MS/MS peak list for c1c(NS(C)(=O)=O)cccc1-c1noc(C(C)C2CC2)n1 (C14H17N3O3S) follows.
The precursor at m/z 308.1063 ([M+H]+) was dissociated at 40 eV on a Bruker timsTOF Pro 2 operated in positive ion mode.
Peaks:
strong (>30%): 228.1125 214.0984 200.1187 199.0748 186.1036 159.0797 133.0643 105.0452 69.0707
medium (5-30%): 173.1083 132.0553 91.0418
